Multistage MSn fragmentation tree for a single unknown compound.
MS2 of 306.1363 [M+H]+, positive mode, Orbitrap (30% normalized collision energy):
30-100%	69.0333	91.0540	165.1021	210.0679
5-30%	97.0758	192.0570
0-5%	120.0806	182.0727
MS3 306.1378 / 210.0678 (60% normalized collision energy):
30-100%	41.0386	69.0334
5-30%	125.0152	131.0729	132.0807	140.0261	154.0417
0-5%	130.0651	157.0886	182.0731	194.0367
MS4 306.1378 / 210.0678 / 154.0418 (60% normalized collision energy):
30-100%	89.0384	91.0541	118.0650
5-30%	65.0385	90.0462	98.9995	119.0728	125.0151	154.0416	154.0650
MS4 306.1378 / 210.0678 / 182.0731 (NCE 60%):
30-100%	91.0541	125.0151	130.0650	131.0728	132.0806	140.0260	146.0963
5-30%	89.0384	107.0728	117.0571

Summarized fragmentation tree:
C16H21ClN3O+, minus C5H8N2 gives C11H13ClNO+, minus C3H4O gives C8H9ClN+
C16H21ClN3O+, minus C5H8N2 gives C11H13ClNO+, minus CO gives C10H13ClN+
1. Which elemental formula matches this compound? C16H20ClN3O
2. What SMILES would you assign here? Cc1cc(C)n(CC(C)C(=O)Nc2cc(Cl)ccc2C)n1
